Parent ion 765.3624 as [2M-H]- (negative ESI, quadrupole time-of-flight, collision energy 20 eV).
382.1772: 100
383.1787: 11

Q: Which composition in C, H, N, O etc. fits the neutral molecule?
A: C21H25N3O4
Q: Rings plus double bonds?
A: 11
